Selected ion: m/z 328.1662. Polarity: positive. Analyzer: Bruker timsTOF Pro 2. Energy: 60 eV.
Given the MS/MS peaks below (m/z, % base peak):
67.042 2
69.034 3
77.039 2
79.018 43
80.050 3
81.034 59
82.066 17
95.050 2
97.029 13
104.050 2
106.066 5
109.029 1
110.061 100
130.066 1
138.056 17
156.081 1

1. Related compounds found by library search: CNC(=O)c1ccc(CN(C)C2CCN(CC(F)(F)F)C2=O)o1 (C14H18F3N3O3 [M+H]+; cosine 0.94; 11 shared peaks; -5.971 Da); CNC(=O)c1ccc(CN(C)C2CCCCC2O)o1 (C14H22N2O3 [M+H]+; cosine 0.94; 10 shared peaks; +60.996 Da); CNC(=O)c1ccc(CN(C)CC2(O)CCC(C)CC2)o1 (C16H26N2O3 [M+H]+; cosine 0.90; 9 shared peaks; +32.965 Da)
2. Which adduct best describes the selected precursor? [M+H]+
3. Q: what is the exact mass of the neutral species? 327.1583
4. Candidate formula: C18H21N3O3
5. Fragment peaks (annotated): 110.061 C6H8NO+, 81.034 C5H5O+, 79.018 C5H3O+
6. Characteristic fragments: 77.039 = phenyl
7. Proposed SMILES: c1cc(CN(C)C2CCN(c3ccccc3)C2=O)oc1C(=O)NC
8. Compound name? N-methyl-5-{[methyl(2-oxo-1-phenylpyrrolidin-3-yl)amino]methyl}furan-2-carboxamide
